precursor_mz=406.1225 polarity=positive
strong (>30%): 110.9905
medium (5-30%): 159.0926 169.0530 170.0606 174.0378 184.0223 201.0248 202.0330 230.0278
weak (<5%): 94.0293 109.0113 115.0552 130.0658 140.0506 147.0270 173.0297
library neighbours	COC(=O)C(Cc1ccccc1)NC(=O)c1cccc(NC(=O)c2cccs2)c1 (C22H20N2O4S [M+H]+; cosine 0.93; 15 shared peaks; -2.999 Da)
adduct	[M+H]+
candidate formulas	C20H13F2N7O (+0.6 ppm), C22H19N3O3S (+1.3 ppm), C13H23Cl2F2N5O3 (+1.5 ppm), C11H19ClF3N7O4 (+3.2 ppm), C14H24ClN7OS2 (-4.9 ppm); 167 CHNOPSFCl formulas within 10 ppm
formula	C22H19N3O3S
precursor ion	C22H20N3O3S+
fragments	230.0278 C12H8NO2S+, 202.0330 C11H8NOS+, 201.0248 C11H7NOS+, 184.0223 C11H6NS+, 174.0378 C10H8NS+, 159.0926 C10H11N2+, 130.0658 C9H8N+, 110.9905 C5H3OS+
groups	amide, lactam, benzene ring, thiophene
smiles	O=C(Nc1ccccc1N1CCCC1=O)c1cccc(NC(=O)c2cccs2)c1
instrument	Bruker timsTOF Pro 2
collision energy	60 eV
ccs	190.8
